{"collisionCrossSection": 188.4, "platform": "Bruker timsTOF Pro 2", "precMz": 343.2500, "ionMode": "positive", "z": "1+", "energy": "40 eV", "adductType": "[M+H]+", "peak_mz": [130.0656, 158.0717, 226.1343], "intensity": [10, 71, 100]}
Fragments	226.1343 C14H16N3+, 158.0717 C9H8N3+, 130.0656 C9H8N+
Formula	C20H30N4O
Smiles	CC(C)C(C)(O)CNCc1cn(C2CCCC2)nc1-c1ccccn1
Name	1-({[1-cyclopentyl-3-(pyridin-2-yl)-1H-pyrazol-4-yl]methyl}amino)-2,3-dimethylbutan-2-ol
